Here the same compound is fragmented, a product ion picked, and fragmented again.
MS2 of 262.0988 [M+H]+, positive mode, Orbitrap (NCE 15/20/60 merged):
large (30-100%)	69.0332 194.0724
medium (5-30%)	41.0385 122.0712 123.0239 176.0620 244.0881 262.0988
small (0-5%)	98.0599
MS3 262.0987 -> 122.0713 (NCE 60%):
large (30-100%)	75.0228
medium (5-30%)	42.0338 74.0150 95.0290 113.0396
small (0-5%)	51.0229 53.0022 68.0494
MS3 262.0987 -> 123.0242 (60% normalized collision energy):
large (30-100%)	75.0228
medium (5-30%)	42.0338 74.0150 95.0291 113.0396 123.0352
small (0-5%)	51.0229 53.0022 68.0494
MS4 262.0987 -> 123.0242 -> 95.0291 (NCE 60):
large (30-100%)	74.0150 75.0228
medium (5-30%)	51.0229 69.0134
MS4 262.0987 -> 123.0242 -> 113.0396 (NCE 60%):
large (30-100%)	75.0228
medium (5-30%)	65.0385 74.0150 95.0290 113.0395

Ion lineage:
C13H13FN3O2+ -(C7H5FO2)-> C6H8N3+
Molecular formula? C13H12FN3O2. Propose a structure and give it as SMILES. O=C(NCc1noc(-c2ccc(F)cc2)n1)C1CC1.
